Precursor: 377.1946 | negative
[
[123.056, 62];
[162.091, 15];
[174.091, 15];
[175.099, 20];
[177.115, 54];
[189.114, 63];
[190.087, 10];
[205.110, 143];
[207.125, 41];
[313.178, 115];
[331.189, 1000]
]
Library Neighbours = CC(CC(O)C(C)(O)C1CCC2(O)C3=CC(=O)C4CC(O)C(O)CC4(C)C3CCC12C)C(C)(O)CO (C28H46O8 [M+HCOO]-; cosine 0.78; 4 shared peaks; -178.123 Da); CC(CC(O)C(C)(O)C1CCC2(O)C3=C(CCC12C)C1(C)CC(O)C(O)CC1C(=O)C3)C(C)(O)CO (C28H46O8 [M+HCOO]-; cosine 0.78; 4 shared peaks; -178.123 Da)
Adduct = [M+HCOO]-
Candidate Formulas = C16H24N6O2 (+1.0 ppm), C18H33ClOS (+7.0 ppm), C14H23F3N6 (+8.3 ppm), C11H22F2N10 (-9.9 ppm); 26 CHNOPSFCl formulas within 10 ppm
Formula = C16H24N6O2
Precursor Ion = C17H25N6O4-
Neutral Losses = CH2O2 (formic acid from the adduct) to 331.189
Smiles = CN(C)c1nnc(C2CC(O)C(CNC(=O)c3ccn(C)c3)C2)[nH]1
Instrument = Bruker timsTOF Pro 2
Collision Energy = stepped 20/40/60 eV
Ccs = 193.0
